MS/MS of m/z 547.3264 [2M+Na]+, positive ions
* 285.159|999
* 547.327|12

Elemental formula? C15H22N2O2
Main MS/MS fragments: 285.159 C15H22N2NaO2+
Which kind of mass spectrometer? Bruker timsTOF Pro 2
Collision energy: 20/40/60 eV combined
Collision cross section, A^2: 237.9
